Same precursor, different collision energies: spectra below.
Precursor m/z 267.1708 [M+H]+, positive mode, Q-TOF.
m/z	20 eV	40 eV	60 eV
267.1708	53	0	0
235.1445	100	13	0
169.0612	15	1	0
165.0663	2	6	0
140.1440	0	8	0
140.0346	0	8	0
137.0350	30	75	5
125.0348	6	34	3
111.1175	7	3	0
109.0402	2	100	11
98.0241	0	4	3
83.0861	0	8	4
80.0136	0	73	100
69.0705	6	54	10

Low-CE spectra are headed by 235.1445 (C13H19N2O2+); high-CE spectra are headed by 80.0136 (C4H2NO+).
Formula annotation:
C14H22N2O3
Identity:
methyl 5-[(2-tert-butylpyrrolidin-1-yl)methyl]-1,2-oxazole-4-carboxylate
SMILES:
COC(=O)c1cnoc1CN1CCCC1C(C)(C)C
